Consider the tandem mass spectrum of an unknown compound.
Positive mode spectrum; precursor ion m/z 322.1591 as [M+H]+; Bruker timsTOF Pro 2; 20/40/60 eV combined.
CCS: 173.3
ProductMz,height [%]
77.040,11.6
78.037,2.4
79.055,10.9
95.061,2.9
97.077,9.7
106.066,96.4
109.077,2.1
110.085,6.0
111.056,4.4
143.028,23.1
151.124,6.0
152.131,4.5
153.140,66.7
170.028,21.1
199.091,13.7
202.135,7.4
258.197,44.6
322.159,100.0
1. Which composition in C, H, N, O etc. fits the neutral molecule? C16H23N3O2S
2. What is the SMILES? CCCCn1c(S(=O)(=O)Cc2ncccc2C)nc(C)c1C
